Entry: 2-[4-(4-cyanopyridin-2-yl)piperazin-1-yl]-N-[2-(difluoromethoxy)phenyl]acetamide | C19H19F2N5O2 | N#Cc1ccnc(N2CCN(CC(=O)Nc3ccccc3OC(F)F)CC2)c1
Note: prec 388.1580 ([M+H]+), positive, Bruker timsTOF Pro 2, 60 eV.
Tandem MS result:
high [over 30%]: 103.0295 [C6H3N2+] 146.0721 172.0879
mid [5 to 30%]: 119.0609 [C7H7N2+] 120.0556 [C6H6N3+] 130.0403 [C7H4N3+] 144.0563 157.0640
